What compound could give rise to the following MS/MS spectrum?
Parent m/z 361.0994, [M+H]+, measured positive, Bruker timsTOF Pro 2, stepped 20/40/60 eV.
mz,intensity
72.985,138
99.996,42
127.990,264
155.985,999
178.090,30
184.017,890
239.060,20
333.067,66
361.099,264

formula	C15H21ClN2O4S
smiles	CCOc1ncc(C(=O)N2CCC(S(=O)(=O)CC)CC2)cc1Cl
